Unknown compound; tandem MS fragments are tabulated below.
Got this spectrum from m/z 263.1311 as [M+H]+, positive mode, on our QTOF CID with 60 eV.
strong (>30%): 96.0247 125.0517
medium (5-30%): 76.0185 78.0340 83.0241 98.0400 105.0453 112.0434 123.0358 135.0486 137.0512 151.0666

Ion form [M+H]+; neutral M computed as 263.1311 - 1.0073 = 262.1238.
Within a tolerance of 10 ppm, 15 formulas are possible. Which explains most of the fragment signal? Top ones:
C12H22O4S -0.2 ppm, 44%
C10H16F2N4O2 -1.2 ppm, 77%
C11H20FN2O2P -3.1 ppm, 77%
C13H15FN4O +3.2 ppm, 100%
C10H19FN4OS -9.7 ppm, 74%
C13H15FN4O explains the most fragment signal, so it is taken as the formula (+3.2 ppm, 8 rings plus double bonds).
Consistent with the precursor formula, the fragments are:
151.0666 C8H8FN2+, loss of C5H8N2O
137.0512 C7H6FN2+, loss of C6H10N2O
125.0517 C6H6FN2+, loss of C7H10N2O
112.0434 C5H5FN2+, loss of C8H11N2O
98.0400 C5H5FN+, loss of C8H11N3O
96.0247 C5H3FN+, loss of C8H13N3O
83.0241 C3H3N2O+, loss of C10H13FN2
78.0340 C5H4N+, loss of C8H12FN3O
76.0185 C5H2N+, loss of C8H14FN3O
Substructure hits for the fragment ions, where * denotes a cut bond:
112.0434 *N(*)c1ncccc1F
98.0400 *c1ncccc1F
96.0247 *c1ncccc1F
83.0241 *c1nc(C)no1
In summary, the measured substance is Cc1noc(C2CCN(c3ncccc3F)CC2)n1, of composition C13H15FN4O.
